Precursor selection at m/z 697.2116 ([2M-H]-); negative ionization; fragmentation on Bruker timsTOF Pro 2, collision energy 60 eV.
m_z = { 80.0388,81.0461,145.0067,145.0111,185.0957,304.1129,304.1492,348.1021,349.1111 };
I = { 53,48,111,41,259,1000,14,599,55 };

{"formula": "C16H19N3O4S", "precursor_ion": "C32H37N6O8S2-", "smiles": "Cn1nccc1S(=O)(=O)N1CC(CCC(=O)O)Cc2ccccc21"}
